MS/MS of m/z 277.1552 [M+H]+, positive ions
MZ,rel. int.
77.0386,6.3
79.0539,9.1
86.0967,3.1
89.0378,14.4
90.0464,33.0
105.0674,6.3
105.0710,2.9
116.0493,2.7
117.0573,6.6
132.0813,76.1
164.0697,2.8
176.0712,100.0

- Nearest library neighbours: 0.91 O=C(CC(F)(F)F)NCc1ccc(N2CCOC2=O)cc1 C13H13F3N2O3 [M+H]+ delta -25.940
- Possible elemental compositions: C15H20N2O3 (+1.9 ppm), C14H25ClO3 (-4.7 ppm), C10H21ClN6O (+5.0 ppm); 13 CHNOPSFCl formulas within 10 ppm
- What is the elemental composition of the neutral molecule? C15H20N2O3
- Which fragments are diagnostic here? 77.0386 = phenyl
- Moieties: amide; carbamate; benzene ring
- Identify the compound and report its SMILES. c1(CNC(=O)C(C)CC)ccc(N2CCOC2=O)cc1
- Compound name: 2-methyl-N-{[4-(2-oxo-1,3-oxazolidin-3-yl)phenyl]methyl}butanamide
- Which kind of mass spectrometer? Bruker timsTOF Pro 2
- Energy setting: 20/40/60 eV combined
- CCS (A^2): 171.9
